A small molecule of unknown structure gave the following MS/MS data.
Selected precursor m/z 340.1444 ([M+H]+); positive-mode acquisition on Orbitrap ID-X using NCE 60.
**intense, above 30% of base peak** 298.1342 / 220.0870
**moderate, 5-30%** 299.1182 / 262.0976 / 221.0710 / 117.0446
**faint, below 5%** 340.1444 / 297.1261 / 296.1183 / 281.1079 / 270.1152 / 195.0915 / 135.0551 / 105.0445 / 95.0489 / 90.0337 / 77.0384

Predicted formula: C22H17N3O. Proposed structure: CC(=O)Nc1ccc2nc(-c3ccccc3)c(-c3ccccc3)nc2c1.
